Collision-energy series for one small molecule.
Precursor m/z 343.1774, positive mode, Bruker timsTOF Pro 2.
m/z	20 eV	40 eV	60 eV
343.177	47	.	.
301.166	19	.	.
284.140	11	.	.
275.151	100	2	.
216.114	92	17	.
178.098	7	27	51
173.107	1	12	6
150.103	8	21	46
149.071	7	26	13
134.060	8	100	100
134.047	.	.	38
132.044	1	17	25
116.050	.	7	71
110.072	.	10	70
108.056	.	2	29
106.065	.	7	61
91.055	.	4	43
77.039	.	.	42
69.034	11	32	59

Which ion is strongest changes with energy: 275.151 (C14H19N4O2+) at the low end, 134.060 (C8H8NO+) at the high end.
Adduct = [M+H]+
Fragments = 301.166 C16H21N4O2+; 284.140 C16H18N3O2+; 275.151 C14H19N4O2+; 216.114 C12H14N3O+; 134.060 C8H8NO+; 132.044 C8H6NO+; 116.050 C8H6N+; 110.072 C5H8N3+
Formula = C18H22N4O3
Smiles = CC(=O)NC(C)(C)c1noc(-c2ccccc2N(C)C(=O)C2CC2)n1
